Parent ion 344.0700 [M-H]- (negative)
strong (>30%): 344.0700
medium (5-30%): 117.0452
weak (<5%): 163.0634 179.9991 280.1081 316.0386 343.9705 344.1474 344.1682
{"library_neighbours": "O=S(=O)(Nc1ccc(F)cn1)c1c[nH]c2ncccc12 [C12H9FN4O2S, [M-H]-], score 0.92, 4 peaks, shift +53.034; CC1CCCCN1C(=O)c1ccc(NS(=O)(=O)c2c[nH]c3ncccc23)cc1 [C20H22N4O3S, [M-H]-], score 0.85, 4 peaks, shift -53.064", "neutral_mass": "345.0783", "formula": "C16H15N3O4S", "rdbe": "11", "smiles": "CCOC(=O)c1ccc(NS(=O)(=O)c2c[nH]c3ncccc23)cc1", "instrument": "Orbitrap ID-X", "collision_energy": "20% (normalized)"}
